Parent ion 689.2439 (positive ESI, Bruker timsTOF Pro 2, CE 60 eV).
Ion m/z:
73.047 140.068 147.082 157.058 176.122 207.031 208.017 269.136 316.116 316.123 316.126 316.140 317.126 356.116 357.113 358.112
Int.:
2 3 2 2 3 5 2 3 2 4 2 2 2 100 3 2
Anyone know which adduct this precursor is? [2M+Na]+. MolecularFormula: C17H17F2N3O2. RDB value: 10. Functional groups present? amide; aniline nitrogen; benzene ring; aryl fluoride. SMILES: CC(=O)Nc1cc(F)c(F)cc1NCC(=O)Nc1ccc(C)cc1.
